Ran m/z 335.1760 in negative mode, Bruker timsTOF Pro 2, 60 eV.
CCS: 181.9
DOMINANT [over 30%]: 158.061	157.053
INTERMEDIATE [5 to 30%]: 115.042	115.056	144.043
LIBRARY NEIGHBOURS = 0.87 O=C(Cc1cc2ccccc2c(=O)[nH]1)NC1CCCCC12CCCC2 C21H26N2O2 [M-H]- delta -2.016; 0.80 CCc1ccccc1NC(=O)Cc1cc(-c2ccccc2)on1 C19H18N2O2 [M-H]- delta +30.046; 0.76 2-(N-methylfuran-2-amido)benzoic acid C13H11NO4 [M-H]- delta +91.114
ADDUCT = [M-H]-
NEUTRAL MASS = 336.1838
CANDIDATE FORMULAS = C18H28ClF3 (+0.3 ppm), C21H24N2O2 (-1.5 ppm), C12H26FN6O2P (-1.8 ppm), C19H29O3P (-6.4 ppm), C16H30ClFN2S (+9.1 ppm); 29 CHNOPSFCl formulas within 10 ppm
FORMULA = C21H24N2O2
FRAGMENTS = 158.061 C10H8NO-; 157.053 C10H7NO-; 115.042 C8H5N-
SMILES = C(c1cc2ccccc2c(=O)[nH]1)N(C)C(CC)c1cccc(OC)c1
